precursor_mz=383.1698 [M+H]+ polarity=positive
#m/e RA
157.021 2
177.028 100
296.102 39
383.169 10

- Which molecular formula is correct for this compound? C18H21F3N4O2
- For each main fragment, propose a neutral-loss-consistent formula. 296.102 C14H13F3N3O+; 177.028 C6H4F3N2O+
- Candidate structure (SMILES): O=C(NCC(c1ccccc1)N1CCOCC1)c1cnn(CC(F)(F)F)c1
- Instrument: Bruker timsTOF Pro 2
- CE: 20/40/60 eV combined
- Collision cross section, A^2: 188.7
